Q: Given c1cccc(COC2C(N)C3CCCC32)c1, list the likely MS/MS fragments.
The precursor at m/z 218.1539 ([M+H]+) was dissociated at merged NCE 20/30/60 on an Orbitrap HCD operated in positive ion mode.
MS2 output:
DOMINANT: 91.0540 | INTERMEDIATE: 65.0384,93.0696,110.0963,218.1543 | MINOR: 67.0540,95.0489,108.0806
